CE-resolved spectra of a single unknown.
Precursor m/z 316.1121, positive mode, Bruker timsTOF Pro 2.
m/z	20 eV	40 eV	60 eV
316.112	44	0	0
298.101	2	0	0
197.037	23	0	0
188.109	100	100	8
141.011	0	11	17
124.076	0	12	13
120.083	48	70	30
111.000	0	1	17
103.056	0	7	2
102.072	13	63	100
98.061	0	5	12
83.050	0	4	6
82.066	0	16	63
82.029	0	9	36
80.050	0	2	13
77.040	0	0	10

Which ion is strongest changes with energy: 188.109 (C9H15FNO2+) at the low end, 102.072 (C5H9FN+) at the high end.
adduct	[M+H]+
fragments	188.109 C9H15FNO2+; 120.083 C5H11FNO+; 102.072 C5H9FN+; 98.061 C5H8NO+; 82.066 C5H8N+; 82.029 C4H4NO+
formula	C15H19ClFNO3
smiles	O=C(CCCOc1ccccc1Cl)N1CC(F)CC1CO
name	4-(2-chlorophenoxy)-1-[4-fluoro-2-(hydroxymethyl)pyrrolidin-1-yl]butan-1-one
